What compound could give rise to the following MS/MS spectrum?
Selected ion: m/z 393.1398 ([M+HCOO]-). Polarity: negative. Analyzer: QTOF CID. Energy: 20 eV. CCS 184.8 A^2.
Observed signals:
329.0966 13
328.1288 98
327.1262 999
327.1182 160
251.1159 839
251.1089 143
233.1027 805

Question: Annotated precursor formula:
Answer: C15H20F3N4O5-
Question: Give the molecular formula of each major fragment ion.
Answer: 327.1262 C14H17F2N4O3-; 233.1027 C9H12F3N4-
Question: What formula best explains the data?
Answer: C14H19F3N4O3
Question: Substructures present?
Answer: amide; methoxy; pyrrolidine; pyrazole; trifluoromethyl
Question: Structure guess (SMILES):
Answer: COCC1(C(N)=O)CCCN1C(=O)c1cnn(CCC(F)(F)F)c1
